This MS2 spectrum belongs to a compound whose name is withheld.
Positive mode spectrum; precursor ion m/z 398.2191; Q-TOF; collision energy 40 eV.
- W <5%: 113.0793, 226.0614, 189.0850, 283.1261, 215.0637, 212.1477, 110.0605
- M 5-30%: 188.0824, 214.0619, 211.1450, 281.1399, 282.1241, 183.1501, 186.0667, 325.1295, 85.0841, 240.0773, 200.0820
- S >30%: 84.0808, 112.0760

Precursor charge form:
[M+H]+
Predicted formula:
C21H27N5O3
Connectivity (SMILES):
CC(C)CNC(=O)N1CCCC(C(=O)Nc2ccc(Oc3ncccn3)cc2)C1
